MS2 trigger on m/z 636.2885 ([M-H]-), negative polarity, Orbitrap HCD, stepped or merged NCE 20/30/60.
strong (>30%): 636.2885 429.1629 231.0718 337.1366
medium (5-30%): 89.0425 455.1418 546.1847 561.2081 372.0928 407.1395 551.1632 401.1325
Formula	C38H43N3O4S
Name	Fiboflapon
Smiles	CCOc1ccc(-c2ccc(Cn3c(CC(C)(C)C(=O)O)c(SC(C)(C)C)c4cc(OCc5ccc(C)cn5)ccc43)cc2)cn1
